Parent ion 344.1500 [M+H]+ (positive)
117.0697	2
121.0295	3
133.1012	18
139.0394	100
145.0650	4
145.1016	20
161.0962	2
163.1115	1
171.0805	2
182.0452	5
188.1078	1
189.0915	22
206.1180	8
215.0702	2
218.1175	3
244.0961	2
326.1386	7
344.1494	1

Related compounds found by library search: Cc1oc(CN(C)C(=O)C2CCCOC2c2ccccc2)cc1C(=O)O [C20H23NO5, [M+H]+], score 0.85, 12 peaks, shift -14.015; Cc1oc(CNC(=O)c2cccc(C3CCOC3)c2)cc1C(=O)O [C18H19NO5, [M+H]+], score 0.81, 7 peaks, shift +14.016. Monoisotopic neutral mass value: 343.1420. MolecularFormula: C19H21NO5. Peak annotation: 206.1180 C12H16NO2+, 189.0915 C12H13O2+, 145.1016 C11H13+, 139.0394 C7H7O3+, 133.1012 C10H13+. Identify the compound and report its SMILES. Cc1oc(CNC(=O)C2CCCOC2c2ccccc2)cc1C(=O)O. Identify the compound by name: 2-methyl-5-{[(2-phenyloxan-3-yl)formamido]methyl}furan-3-carboxylic acid. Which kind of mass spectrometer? Bruker timsTOF Pro 2. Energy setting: 20 eV. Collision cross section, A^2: 180.2.
